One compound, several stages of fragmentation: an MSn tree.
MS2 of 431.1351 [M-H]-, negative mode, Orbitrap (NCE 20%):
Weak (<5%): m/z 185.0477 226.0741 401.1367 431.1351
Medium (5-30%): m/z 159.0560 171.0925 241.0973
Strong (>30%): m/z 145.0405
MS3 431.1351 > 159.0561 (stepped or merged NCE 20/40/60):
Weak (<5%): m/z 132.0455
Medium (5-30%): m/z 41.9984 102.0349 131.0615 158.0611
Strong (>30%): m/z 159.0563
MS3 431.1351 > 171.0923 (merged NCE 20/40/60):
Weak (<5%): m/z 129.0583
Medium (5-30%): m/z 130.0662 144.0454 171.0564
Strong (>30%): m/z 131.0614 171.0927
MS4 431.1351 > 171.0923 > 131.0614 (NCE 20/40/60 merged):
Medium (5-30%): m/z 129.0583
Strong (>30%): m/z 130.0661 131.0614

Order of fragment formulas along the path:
C23H19N4O5- -(C14H12N2O4)-> C9H7N2O-
C23H19N4O5- -(C12H8N2O5)-> C11H11N2- -(C3H4)-> C8H7N2-
Formula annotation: C23H20N4O5
Title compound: Tryptoquivaline G
Which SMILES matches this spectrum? CC1(C)C(=O)N2c3ccccc3C3(CC(n4cnc5ccccc5c4=O)C(=O)O3)C2N1O
Most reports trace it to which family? Trichocomaceae
